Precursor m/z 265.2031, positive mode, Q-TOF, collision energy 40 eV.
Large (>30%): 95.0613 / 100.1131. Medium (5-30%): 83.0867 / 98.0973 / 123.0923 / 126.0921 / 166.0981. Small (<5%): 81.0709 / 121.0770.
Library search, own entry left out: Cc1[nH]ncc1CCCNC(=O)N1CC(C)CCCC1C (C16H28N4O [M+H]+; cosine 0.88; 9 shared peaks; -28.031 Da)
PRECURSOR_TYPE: [M+H]+
Possible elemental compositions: C14H24N4O (+3.1 ppm), C12H29N2O2P (-3.2 ppm), C13H29ClN2O (-3.9 ppm), C13H28O5 (+8.1 ppm), C7H21FN10 (+8.9 ppm); 7 CHNOPSFCl formulas within 10 ppm
What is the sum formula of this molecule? C14H24N4O
For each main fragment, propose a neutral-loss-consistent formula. 100.1131 C6H14N+; 95.0613 C5H7N2+; 83.0867 C6H11+
Which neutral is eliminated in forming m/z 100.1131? C8H11N3O
Compound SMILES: Cc1[nH]ncc1CCCNC(=O)N1CCCCC1C
